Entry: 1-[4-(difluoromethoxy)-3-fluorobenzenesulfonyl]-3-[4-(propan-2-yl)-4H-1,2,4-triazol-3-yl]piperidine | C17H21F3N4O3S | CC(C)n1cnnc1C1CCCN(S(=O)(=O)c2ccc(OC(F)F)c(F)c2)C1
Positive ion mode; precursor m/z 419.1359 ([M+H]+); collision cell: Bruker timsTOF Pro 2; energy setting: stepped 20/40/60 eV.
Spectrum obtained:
major: 377.090 / 419.138 | moderate: 83.074 / 96.056 / 151.098 | minor: 82.066 / 109.064 / 122.072 / 123.069 / 136.087 / 215.060 / 357.084
CCS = 194.9
